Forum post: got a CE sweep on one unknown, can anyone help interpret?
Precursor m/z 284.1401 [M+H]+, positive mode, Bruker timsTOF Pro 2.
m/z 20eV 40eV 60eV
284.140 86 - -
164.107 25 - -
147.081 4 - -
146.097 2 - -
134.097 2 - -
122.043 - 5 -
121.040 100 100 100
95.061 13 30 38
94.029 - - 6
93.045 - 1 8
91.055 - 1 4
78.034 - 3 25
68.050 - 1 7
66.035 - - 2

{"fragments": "164.107 C10H14NO+; 121.040 C6H5N2O+; 95.061 C5H7N2+; 78.034 C5H4N+", "formula": "C16H17N3O2", "smiles": "O=C(Nc1cccnc1)NC1CCOC1c1ccccc1"}
